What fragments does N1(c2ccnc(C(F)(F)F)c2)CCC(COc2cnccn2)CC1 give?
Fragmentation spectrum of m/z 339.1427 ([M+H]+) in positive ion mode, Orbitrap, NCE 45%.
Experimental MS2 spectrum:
+++ (over 30%): m/z 243.1103 [C12H14F3N2+]
++ (5 to 30%): m/z 69.0697 [C5H9+], 175.0478 [C7H6F3N2+], 189.0632 [C8H8F3N2+], 201.0633 [C9H8F3N2+], 215.0790 [C10H10F3N2+]
+ (up to 5%): m/z 97.0395 [C4H5N2O+], 339.1419 [C16H18F3N4O+]
